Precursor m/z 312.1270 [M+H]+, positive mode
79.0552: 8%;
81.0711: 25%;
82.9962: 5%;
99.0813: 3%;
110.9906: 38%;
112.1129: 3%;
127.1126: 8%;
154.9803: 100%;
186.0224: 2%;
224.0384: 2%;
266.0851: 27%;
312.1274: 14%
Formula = C15H21NO4S
Smiles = CCOC1CC(N(C)C(=O)c2ccc(C(=O)O)s2)C1(C)C
Instrument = Bruker timsTOF Pro 2
Collision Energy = stepped 20/40/60 eV
Ccs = 172.2
